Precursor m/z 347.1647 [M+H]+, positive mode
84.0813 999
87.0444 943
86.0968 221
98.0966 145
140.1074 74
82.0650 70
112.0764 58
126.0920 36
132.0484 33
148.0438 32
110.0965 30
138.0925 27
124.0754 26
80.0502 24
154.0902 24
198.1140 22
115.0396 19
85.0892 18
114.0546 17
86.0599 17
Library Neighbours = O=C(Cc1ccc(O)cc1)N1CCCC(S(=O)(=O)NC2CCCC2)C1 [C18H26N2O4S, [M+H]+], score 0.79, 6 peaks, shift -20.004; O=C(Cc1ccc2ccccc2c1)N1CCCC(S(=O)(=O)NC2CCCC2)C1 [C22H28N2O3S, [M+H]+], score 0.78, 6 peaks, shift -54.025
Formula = C15H26N2O5S
Precursor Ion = C15H27N2O5S+
Smiles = O=C(C1COCCO1)N1CCC(S(=O)(=O)N2CCCCC2)CC1
Instrument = Bruker timsTOF Pro 2
Collision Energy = 60 eV
Ccs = 175.8
